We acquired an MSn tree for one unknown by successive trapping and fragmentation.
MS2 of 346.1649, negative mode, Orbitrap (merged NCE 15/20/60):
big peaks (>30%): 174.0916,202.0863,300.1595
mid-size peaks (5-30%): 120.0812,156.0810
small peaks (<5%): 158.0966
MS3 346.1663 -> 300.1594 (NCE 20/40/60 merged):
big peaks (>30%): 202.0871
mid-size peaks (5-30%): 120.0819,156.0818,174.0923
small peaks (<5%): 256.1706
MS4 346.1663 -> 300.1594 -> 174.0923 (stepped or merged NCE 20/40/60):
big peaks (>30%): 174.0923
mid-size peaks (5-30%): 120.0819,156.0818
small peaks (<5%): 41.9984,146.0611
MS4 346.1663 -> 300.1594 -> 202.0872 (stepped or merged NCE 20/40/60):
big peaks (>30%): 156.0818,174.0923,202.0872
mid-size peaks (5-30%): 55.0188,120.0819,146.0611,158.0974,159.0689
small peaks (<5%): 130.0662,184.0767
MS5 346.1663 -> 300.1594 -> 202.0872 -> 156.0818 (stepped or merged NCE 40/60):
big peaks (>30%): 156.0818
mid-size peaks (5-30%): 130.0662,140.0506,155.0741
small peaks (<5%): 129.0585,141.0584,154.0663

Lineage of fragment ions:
C19H24NO5- -(CH2O2)-> C18H22NO3- -(C7H10O2)-> C11H12NO-
C19H24NO5- -(CH2O2)-> C18H22NO3- -(C6H10O)-> C12H12NO2- -(CH2O2)-> C11H10N-
- Fragmented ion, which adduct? [M+HCOO]-
- Best-fit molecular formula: C18H23NO3
- Enter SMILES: Cc1ccc(C)c(NC(=O)C2CC(=O)OC23CCCCC3)c1
